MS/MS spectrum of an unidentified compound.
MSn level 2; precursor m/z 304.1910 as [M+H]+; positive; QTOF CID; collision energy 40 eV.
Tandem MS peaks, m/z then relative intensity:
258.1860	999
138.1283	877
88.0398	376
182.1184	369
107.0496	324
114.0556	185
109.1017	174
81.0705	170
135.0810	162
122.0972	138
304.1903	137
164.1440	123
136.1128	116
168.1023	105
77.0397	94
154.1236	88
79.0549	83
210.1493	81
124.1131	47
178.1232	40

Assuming [M+H]+, what neutral mass results? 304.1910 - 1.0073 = 303.1837 Da.
Got 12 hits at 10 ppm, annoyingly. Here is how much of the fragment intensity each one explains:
C18H25NO3 +0.9 ppm, 98%
C12H26N5O2P +4.3 ppm, 100%
C11H22FN7O2 +6.0 ppm, 100%
Fragment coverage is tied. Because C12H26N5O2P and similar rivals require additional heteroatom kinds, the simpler C18H25NO3 is chosen (+0.9 ppm; RDBE 7).
Main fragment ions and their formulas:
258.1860 C17H24NO+, loss of formic acid (or H2O + CO) (CH2O2)
182.1184 C10H16NO2+, loss of C8H10O
138.1283 C9H16N+, loss of C9H10O3
107.0496 C7H7O+, loss of C11H19NO2
88.0398 C3H6NO2+, loss of C15H20O
Likely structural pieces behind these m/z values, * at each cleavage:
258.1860 *C1CC2CCCCC2N1CCCOc1ccccc1
182.1184 *CN1C(C(=O)O)CC2CCCCC21
138.1283 *CN1C(*)CC2CCCCC21
107.0496 *COc1ccccc1
On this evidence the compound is 1-(3-phenoxypropyl)-octahydro-1H-indole-2-carboxylic acid (C18H25NO3), SMILES O=C(O)C1CC2CCCCC2N1CCCOc1ccccc1.
No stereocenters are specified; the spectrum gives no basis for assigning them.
